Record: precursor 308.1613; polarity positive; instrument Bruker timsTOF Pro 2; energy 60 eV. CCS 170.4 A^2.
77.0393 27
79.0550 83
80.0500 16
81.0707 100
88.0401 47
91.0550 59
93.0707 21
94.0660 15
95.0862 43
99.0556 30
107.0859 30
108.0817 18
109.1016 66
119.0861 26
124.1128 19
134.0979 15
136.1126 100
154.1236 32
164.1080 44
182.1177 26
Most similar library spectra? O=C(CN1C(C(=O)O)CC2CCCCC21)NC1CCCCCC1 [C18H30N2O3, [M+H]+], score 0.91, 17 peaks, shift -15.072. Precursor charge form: [M+H]+. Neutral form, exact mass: 307.1532. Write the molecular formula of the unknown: C15H21N3O4. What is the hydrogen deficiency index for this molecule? 7. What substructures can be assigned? carboxylic acid; amide; tertiary amine; pyrrolidine. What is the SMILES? C(C(=O)Nc1cc(C)on1)N1C(C(=O)O)CC2CCCCC21. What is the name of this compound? 1-{[(5-methyl-1,2-oxazol-3-yl)carbamoyl]methyl}-octahydro-1H-indole-2-carboxylic acid.
